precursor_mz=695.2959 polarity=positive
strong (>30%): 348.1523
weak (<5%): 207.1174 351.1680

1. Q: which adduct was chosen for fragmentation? [2M+H]+
2. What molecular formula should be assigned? C18H19F2N3O2
3. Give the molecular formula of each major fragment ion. 348.1523 C18H20F2N3O2+
4. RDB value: 10
5. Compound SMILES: O=C1CC(c2nc(CC3CCCC3)no2)CN1c1c(F)cccc1F
6. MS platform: Bruker timsTOF Pro 2
7. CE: 20 eV
8. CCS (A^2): 260.2
